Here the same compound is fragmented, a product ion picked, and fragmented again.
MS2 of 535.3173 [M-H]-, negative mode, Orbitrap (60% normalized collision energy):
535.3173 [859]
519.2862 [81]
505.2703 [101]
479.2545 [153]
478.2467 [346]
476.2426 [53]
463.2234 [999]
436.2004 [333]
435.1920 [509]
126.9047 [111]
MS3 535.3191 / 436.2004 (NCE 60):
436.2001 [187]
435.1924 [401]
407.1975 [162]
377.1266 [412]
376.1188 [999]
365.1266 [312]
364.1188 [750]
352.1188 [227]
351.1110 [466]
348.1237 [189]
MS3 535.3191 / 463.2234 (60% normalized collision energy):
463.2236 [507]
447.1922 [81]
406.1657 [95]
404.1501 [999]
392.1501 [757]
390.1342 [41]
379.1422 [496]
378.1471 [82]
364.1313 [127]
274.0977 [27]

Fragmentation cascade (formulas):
C33H39N6O-, minus C5H12 gives C28H27N6O-
Q: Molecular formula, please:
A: C33H40N6O
Q: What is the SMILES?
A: c1(-c2ccc3nc(-c4cc(C(C)(C)C)c(O)c(C(C)(C)C)c4)[nH]c3c2)nc2ccc(N3CCN(C)CC3)cc2[nH]1
